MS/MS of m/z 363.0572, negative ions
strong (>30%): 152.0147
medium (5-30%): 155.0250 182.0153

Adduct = [M-H]-
Formula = C15H13FN4O4S
Smiles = O=C(Cc1csc(N2CCCC2=O)n1)Nc1ccc(F)c([N+](=O)[O-])c1
Instrument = Bruker timsTOF Pro 2
Collision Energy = 40 eV
Ccs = 189.9
